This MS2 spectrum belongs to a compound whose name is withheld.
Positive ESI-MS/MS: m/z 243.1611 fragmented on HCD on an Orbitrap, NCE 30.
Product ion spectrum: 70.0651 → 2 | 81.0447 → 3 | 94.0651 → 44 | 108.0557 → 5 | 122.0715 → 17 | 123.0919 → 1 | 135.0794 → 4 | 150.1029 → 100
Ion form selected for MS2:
[M]+
What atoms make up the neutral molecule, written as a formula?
C14H19N4+
Which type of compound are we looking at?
Diazines / Pyrimidines and pyrimidine derivatives
Proposed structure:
CCCc1ncc(C[n+]2ccccc2C)c(N)n1
Name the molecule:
amprolium
